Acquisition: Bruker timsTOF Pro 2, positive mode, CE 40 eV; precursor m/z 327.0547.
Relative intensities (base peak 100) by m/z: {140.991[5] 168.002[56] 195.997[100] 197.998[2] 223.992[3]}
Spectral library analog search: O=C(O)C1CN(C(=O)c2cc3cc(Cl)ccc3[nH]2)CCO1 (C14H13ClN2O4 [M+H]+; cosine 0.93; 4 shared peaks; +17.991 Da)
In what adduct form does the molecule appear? [M+H]+
Computed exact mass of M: 326.0470
Which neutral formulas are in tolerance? C14H12ClFN2O4 (+1.4 ppm), C12H11FN4O4S (-3.3 ppm), C12H9ClF2N6O (-6.2 ppm), C15H10F4N2S (-8.2 ppm); 101 CHNOPSFCl formulas within 10 ppm
Formula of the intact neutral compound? C14H12ClFN2O4
Please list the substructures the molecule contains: amide; alcohol; benzene ring; pyrrolidine; aryl fluoride; aryl chloride
What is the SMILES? O=C(c1cc(-c2cccc(Cl)c2F)no1)N1CC(O)C(O)C1
